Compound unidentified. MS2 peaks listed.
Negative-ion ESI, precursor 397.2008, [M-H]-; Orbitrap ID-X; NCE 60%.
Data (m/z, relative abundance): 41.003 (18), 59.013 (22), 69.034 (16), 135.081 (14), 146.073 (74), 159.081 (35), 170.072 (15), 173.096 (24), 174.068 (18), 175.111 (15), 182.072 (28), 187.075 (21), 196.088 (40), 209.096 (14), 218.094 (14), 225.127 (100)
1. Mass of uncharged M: 398.2093
2. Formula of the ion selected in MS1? C24H29O5-
3. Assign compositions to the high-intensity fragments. 225.127 C16H17O-, 196.088 C14H12O-, 182.072 C13H10O-, 159.081 C11H11O-, 146.073 C10H10O-
4. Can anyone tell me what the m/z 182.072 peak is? C13H10O-
5. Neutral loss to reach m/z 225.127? C8H12O4
6. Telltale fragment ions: 59.013 = acetate or sugar cross-ring ion
7. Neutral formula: C24H30O5
8. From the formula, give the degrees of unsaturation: 10
9. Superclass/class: Fatty alcohols
10. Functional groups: carboxylic acid; alcohol; benzene ring; alkyne
11. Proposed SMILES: CC#CCC(C)C(O)C=CC1C(O)CC2Oc3c(CCCC(=O)O)cccc3C21
12. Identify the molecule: beraprost
